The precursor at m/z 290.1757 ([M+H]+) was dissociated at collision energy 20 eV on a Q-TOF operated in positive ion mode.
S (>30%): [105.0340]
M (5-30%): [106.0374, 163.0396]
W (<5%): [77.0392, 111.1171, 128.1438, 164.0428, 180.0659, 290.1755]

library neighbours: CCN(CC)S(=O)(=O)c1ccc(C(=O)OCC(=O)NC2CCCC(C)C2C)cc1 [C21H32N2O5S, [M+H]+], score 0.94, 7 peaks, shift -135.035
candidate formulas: C17H23NO3 (+2.2 ppm), C12H24ClN5O (+5.1 ppm), C11H24N5O2P (+5.7 ppm), C14H27NO3S (-9.5 ppm); 11 CHNOPSFCl formulas within 10 ppm
formula: C17H23NO3
precursor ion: C17H24NO3+
groups: ester; amide; benzene ring
smiles: CC1CCCC(NC(=O)COC(=O)c2ccccc2)C1C
